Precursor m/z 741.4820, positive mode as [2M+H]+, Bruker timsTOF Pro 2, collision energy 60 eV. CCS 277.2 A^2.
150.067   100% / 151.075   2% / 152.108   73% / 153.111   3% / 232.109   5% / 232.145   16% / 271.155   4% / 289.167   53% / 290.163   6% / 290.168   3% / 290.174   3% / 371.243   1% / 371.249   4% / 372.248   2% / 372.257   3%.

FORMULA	C21H30N4O2
PRECURSOR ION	C42H61N8O4+
GROUPS	lactam, piperidine
SMILES	O=C1CCC2CN(c3cncc(OC4CCCCC4)n3)CCC2N1C1CC1
